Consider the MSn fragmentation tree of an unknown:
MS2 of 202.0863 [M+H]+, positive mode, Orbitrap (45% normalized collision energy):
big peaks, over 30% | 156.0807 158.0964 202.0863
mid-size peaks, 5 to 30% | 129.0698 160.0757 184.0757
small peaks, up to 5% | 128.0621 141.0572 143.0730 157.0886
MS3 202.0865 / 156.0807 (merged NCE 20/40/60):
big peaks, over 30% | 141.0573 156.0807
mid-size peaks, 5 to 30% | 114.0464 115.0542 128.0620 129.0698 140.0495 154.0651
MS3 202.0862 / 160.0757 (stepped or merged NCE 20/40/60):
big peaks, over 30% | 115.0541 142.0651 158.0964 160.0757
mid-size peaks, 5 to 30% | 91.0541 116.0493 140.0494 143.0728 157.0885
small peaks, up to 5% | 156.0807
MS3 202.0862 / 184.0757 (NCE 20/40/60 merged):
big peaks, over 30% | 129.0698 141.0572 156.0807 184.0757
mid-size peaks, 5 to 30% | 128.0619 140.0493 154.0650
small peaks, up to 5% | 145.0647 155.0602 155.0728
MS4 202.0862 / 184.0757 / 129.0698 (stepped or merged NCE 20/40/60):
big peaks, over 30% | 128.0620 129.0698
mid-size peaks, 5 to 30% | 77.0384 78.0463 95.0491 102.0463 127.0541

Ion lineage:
C12H12NO2+, minus CH2O2 gives C11H10N+
C12H12NO2+, minus C2H2O gives C10H10NO+
C12H12NO2+, minus H2O gives C12H10NO+, minus C2HNO gives C10H9+
Q: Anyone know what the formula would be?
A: C12H11NO2
Q: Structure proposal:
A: n1c(C)c(C(=O)O)cc2ccc(C)cc12
Q: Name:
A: 2,7-Dimethylquinoline-3-carboxylic acid
